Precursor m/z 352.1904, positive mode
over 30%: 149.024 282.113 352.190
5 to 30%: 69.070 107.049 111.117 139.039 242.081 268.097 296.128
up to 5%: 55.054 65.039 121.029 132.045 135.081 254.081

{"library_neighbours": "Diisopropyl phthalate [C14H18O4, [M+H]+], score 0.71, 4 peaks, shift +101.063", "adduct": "[M+H]+", "formula": "C22H25NO3", "fragments": "296.128 C18H18NO3+, 282.113 C17H16NO3+, 268.097 C16H14NO3+, 242.081 C14H12NO3+, 149.024 C8H5O3+, 111.117 C8H15+, 107.049 C7H7O+, 69.070 C5H9+", "rdbe": "11", "class": "Tetralins", "smiles": "CC1(C)CCC(C)(C)c2cc(NC(=O)c3ccc(C(=O)O)cc3)ccc21", "name": "Tamibarotene", "instrument": "Orbitrap ID-X", "collision_energy": "NCE 20/30/60 merged"}
